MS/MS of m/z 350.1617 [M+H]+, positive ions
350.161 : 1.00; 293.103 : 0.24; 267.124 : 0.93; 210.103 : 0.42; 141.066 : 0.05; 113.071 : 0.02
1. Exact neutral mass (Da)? 349.1539
2. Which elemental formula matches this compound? C19H19N5O2
3. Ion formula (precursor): C19H20N5O2+
4. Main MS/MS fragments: 293.103 C16H13N4O2+, 267.124 C15H15N4O+, 210.103 C13H12N3+, 141.066 C6H9N2O2+
5. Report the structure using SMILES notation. O=C(CNC(=O)NC1CC1)Nc1cccc(-c2nc3ccccc3[nH]2)c1
6. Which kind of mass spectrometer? Bruker timsTOF Pro 2
7. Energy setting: 20 eV
8. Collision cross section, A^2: 184.9
